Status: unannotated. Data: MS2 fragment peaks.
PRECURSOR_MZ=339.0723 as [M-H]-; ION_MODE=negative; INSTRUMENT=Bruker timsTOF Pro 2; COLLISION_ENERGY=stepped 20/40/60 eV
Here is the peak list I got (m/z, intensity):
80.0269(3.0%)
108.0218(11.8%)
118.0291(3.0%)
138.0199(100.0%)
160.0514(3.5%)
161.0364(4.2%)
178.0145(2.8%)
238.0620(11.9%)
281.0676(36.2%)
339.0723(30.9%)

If [M-H]- is correct, the neutral compound is 339.0723 + 1.0073 = 340.0796 Da.
Formula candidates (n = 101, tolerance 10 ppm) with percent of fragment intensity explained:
C11H12F4N4O4 +0.3 ppm, 100%
C10H13N8O4P -0.5 ppm, 100%
C11H13ClN8O3 -1.0 ppm, 100%
C12H16F3N2O4P -1.2 ppm, 100%
C16H12N4O5 -3.5 ppm, 100%
Tied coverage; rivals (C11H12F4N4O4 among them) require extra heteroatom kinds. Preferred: C16H12N4O5, -3.5 ppm, RDBE 13.
Peak-by-peak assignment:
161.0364 C8H5N2O2-, loss of C8H6N2O3
160.0514 C8H6N3O-, loss of C8H5NO4
138.0199 C6H4NO3-, loss of C10H7N3O2
118.0291 C7H4NO-, loss of C9H7N3O4
Solution: 2-(3-nitrophenoxy)-N-[3-(1,3,4-oxadiazol-2-yl)phenyl]acetamide (C16H12N4O5), SMILES O=C(COc1cccc([N+](=O)[O-])c1)Nc1cccc(-c2nnco2)c1.
